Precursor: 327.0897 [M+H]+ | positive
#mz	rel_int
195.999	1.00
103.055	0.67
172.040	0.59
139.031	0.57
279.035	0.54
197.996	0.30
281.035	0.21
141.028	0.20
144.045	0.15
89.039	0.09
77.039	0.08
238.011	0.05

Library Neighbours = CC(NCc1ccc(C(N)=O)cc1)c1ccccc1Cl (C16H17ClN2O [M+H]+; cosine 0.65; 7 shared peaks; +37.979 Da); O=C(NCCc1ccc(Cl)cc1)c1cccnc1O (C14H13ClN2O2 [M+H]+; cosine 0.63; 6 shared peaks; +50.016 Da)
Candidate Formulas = C18H15ClN2O2 (+0.7 ppm), C13H20F2O3S2 (+0.7 ppm), C13H16Cl2N6 (+3.3 ppm), C8H16ClFN8OS (-4.9 ppm), C13H15FN4O3S (-7.6 ppm); 79 CHNOPSFCl formulas within 10 ppm
Formula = C18H15ClN2O2
Diagnostic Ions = 77.039 = phenyl
Smiles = O=C(NCCc1ccc(Cl)cc1)c1ccc(-c2cnco2)cc1
Name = N-[2-(4-chlorophenyl)ethyl]-4-(1,3-oxazol-5-yl)benzamide
Instrument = Bruker timsTOF Pro 2
Collision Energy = 40 eV
Ccs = 179.0
